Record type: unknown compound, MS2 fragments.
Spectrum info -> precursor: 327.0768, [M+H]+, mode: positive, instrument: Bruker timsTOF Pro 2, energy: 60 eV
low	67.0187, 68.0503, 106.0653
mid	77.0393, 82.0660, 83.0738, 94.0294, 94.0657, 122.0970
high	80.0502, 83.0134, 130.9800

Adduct [M+H]+ -> M = 327.0768 - 1.0073 = 326.0695 Da
Accurate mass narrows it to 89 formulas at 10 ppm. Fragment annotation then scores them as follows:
C12H12ClFN6O2 +0.3 ppm, 100%
C9H15FN4O6S -0.3 ppm, 100%
C11H12FN6O3P +0.8 ppm, 100%
C12H14N4O5S +3.2 ppm, 100%
Coverage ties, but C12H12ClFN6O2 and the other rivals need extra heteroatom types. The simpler C12H14N4O5S is right (+3.2 ppm; RDBE 8).
Fragment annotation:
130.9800 C4H3O3S+, loss of C8H12N4O2
83.0738 C5H9N+, loss of C7H6N3O5S
82.0660 C5H8N+, loss of C7H7N3O5S
80.0502 C5H6N+, loss of C7H9N3O5S
68.0503 C4H6N+, loss of C8H9N3O5S
Pieces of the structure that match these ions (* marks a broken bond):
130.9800 *S(=O)(=O)c1ccco1
83.0738 *C1CCCN(*)C1
82.0660 *C1CCCN(*)C1
80.0502 *C1CCCN(*)C1
Best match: O=C(O)c1cn(C2CCCN(S(=O)(=O)c3ccco3)C2)nn1 [C12H14N4O5S]
